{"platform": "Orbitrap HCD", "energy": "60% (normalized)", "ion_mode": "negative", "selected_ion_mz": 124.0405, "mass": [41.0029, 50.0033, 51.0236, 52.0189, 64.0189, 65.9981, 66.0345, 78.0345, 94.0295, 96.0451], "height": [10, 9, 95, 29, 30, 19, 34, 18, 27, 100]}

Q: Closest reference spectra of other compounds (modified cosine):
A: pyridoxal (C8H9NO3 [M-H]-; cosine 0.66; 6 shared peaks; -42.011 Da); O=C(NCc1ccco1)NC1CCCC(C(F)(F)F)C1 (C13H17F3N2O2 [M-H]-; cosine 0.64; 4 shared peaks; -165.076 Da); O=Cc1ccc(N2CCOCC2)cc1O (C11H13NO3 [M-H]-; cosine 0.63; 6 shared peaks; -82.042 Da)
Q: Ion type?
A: [M-H]-
Q: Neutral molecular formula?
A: C6H7NO2
Q: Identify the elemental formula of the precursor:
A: C6H6NO2-
Q: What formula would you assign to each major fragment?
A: 96.0451 C5H6NO-; 66.0345 C4H4N-; 64.0189 C4H2N-
Q: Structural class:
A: Pyridines and derivatives / Hydroxypyridines
Q: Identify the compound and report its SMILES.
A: OCc1ccc(O)cn1
Q: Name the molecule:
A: 6-(hydroxymethyl)pyridin-3-ol
Q: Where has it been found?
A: Codonopsis pilosula
